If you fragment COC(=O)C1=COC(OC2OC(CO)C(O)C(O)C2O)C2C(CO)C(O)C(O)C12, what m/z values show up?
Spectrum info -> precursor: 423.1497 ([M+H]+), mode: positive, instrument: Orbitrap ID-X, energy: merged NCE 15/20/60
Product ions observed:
# LARGE (>30%)
193.0498 [C10H9O4+]; 211.0605 [C10H11O5+]; 229.0709 [C10H13O6+]; 243.0864 [C11H15O6+]; 247.0813 [C10H15O7+]; 261.0968 [C11H17O7+]
# MEDIUM (5-30%)
119.0489 [C8H7O+]; 147.0440 [C9H7O2+]
